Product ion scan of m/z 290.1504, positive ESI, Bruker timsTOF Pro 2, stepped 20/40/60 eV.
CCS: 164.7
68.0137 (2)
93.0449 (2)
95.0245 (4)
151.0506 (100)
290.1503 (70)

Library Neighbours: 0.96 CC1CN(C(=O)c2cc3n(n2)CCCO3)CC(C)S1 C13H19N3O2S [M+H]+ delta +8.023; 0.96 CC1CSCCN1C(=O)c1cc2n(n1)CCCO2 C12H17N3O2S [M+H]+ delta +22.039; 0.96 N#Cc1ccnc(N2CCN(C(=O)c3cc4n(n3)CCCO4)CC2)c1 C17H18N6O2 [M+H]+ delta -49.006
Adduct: [M+H]+
Neutral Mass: 289.1426
Candidate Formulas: C15H19N3O3 (+1.7 ppm), C12H20FN3O4 (-2.3 ppm), C13H24NO4P (-4.1 ppm), C8H16FN9O2 (+7.0 ppm); 19 CHNOPSFCl formulas within 10 ppm
Formula: C15H19N3O3
Precursor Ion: C15H20N3O3+
Fragments: 151.0506 C7H7N2O2+; 95.0245 C4H3N2O+
Rdbe: 8
Groups: amide; pyrrolidine; pyrazole
Smiles: O=C(c1cc2n(n1)CCCO2)N1CC2C3CCC(O3)C2C1
